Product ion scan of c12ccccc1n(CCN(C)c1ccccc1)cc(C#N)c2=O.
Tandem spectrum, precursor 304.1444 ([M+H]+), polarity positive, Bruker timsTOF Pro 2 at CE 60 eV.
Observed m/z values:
LARGE (30-100%)	77.0395 [C6H5+]; 104.0502 [C7H6N+]; 117.0581 [C8H7N+]; 118.0658 [C8H8N+]; 119.0735 [C8H9N+]; 132.0816 [C9H10N+]; 134.0973 [C9H12N+]
MEDIUM (5-30%)	91.0551 [C7H7+]
CCS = 165.0
